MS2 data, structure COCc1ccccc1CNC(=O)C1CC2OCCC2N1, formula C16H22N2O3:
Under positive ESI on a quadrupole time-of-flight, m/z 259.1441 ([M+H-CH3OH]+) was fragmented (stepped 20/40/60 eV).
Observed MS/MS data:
+++ above 30% of base peak: 94.0659 [C6H8N+]; 112.0765 [C6H10NO+]; 120.0816 [C8H10N+]; 259.1447 [C15H19N2O2+]
++ 5-30%: 77.0390 [C6H5+]; 91.0547 [C7H7+]; 93.0701 [C7H9+]; 148.0765 [C9H10NO+]
